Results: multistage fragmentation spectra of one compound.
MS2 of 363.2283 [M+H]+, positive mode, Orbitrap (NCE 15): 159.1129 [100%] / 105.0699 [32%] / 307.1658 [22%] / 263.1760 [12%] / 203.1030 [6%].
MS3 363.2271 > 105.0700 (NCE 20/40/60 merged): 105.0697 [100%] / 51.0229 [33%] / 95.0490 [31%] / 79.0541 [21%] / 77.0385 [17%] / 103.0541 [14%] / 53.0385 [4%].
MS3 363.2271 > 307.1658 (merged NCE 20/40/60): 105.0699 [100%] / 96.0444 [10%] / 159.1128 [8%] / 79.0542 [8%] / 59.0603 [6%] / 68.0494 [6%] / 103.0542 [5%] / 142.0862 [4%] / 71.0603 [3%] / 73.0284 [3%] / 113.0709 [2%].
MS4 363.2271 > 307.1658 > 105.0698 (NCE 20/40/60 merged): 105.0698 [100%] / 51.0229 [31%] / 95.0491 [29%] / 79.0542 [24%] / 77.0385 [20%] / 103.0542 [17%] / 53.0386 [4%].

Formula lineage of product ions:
C20H31N2O4+ -(C12H22N2O4)-> C8H9+
C20H31N2O4+ -(C4H8)-> C16H23N2O4+ -(C8H14N2O4)-> C8H9+
Assigned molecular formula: C20H30N2O4. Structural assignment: CCOC(=O)C1CN(C(=O)OC(C)(C)C)CC1NC(C)c1ccccc1.
